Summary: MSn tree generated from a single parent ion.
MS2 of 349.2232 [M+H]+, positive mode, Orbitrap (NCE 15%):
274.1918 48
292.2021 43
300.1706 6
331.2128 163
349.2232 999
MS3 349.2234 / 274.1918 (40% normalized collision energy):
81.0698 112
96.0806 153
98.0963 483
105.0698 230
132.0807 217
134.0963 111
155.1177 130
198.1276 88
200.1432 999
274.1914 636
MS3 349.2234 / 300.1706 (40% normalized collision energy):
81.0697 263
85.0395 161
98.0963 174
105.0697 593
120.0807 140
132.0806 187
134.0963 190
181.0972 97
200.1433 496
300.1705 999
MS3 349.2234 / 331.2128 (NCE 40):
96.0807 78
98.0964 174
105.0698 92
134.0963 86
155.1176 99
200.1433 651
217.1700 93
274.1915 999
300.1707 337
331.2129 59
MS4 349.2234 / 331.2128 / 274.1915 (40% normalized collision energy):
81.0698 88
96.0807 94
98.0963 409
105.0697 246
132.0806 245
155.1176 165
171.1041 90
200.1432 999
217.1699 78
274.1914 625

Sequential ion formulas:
C18H29N4O3+, minus C2H5NO2 gives C16H24N3O+
C18H29N4O3+, minus CH7NO gives C17H22N3O2+
C18H29N4O3+, minus H2O gives C18H27N4O2+, minus C2H3NO gives C16H24N3O+
Q: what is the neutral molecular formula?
C18H28N4O3
Can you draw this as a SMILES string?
c1cccc(C(O)CN2CCC(CNC(=O)CNC(=O)NC)CC2)c1
